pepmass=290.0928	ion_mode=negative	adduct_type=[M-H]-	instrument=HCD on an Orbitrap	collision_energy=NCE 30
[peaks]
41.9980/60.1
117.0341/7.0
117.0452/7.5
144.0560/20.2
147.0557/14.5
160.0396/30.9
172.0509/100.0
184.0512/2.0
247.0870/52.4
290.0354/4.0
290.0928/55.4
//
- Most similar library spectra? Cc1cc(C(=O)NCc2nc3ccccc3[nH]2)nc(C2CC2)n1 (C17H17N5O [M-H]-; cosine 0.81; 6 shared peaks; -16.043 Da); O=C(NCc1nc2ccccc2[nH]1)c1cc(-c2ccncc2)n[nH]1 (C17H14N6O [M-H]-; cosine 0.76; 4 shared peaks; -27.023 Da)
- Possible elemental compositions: C9H17N5O4S (-0.2 ppm), C7H19F2N5OS2 (+0.6 ppm), C12H13F4N3O (+2.1 ppm), C17H13N3O2 (-2.4 ppm); 16 CHNOPSFCl formulas within 5 ppm
- Give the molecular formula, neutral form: C17H13N3O2
- Groups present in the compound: amide, benzene ring, furan, imidazole
- Putative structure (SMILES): O=C(NCc1nc2ccccc2[nH]1)c1coc2ccccc12
